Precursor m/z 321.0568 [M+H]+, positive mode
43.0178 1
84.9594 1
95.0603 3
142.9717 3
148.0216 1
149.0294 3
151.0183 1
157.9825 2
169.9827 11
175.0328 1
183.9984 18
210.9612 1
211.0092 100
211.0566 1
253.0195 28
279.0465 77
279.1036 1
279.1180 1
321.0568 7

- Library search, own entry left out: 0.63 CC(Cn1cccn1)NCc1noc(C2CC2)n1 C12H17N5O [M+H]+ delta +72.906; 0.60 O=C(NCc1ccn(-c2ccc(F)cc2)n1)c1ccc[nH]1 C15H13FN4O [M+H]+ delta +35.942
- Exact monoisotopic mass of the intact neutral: 320.0499
- Assigned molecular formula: C14H13ClN4OS
- MS2 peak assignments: 279.0465 C12H12ClN4S+; 253.0195 C11H10ClN2OS+; 211.0092 C9H8ClN2S+; 169.9827 C7H5ClNS+
- Translate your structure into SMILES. CC(=O)N(CCn1cccn1)c1nc2c(Cl)cccc2s1
- Instrument: Orbitrap ID-X
- CE: stepped or merged NCE 20/30/60
